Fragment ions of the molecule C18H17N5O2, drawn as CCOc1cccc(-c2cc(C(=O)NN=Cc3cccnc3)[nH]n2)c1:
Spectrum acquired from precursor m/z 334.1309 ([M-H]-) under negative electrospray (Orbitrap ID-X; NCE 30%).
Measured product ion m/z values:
dominant [30-100%]: 230.093 [C12H12N3O2-]	41.998 [CNO-]	187.087 [C11H11N2O-] | intermediate [5-30%]: 334.130 [C18H16N5O2-]	65.014 [C3HN2-]	214.074 | minor [0-5%]: 306.124	277.085	202.074
